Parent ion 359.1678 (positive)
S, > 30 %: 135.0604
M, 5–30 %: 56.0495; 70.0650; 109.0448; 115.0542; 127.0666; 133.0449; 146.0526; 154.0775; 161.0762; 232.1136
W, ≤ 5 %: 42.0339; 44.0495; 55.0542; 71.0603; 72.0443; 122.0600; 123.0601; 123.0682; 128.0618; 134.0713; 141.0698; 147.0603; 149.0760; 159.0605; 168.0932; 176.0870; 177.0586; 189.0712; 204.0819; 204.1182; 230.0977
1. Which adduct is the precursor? [M+H]+
2. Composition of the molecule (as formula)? C19H20F2N4O
3. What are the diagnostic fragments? 109.0448 = fluorobenzyl
4. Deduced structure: c1cc(C2(C(=O)N3CCN(c4ncnc(C)c4F)CC3)CC2)ccc1F
5. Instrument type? Orbitrap ID-X
6. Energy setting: NCE 60%
